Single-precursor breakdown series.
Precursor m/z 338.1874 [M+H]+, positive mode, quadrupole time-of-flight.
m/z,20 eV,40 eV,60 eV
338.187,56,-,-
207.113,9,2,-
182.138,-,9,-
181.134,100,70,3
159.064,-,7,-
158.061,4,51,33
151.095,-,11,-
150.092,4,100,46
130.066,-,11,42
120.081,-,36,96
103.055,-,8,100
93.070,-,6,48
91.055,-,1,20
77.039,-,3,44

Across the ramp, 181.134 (C10H17N2O+) is the base peak at the low end and 103.055 (C8H7+) at the high end.
1. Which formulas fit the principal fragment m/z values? 181.134 C10H17N2O+; 158.061 C10H8NO+; 150.092 C9H12NO+; 130.066 C9H8N+; 120.081 C8H10N+; 103.055 C8H7+; 91.055 C7H7+; 77.039 C6H5+
2. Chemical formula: C20H23N3O2
3. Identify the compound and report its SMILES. COc1c(C)cnc(CN(C)C(=O)c2cc3ccc(C)cc3[nH]2)c1C
4. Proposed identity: N-[(4-methoxy-3,5-dimethylpyridin-2-yl)methyl]-N,6-dimethyl-1H-indole-2-carboxamide
